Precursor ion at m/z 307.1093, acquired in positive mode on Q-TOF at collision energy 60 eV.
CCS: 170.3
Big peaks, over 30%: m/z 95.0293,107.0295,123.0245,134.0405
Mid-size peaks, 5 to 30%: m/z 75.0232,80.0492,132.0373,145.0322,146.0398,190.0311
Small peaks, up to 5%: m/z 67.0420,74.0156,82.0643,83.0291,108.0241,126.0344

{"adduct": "[M+H]+", "formula": "C15H15FN2O4", "smiles": "O=C(c1cc(-c2ccc(F)cc2)on1)N1CC(O)CC1CO", "name": "(3S,5S)-1-[5-(4-fluorophenyl)-1,2-oxazole-3-carbonyl]-5-(hydroxymethyl)pyrrolidin-3-ol"}
